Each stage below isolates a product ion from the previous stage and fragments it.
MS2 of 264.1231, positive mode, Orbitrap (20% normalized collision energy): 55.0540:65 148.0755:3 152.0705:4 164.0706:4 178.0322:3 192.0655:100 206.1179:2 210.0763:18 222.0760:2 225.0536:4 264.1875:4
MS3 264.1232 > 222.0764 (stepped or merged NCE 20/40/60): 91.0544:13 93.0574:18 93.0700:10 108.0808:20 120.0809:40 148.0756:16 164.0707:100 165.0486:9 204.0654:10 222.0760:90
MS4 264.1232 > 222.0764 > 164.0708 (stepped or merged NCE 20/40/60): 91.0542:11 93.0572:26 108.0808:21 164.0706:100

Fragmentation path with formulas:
C14H18NO4+ -(C3H6)-> C11H12NO4+ -(C2H2O2)-> C9H10NO2+
1. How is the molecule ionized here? [M+H]+
2. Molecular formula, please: C14H17NO4
3. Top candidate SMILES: Cc1ccc(C(=O)O)cc1NC(=O)COCC1CC1
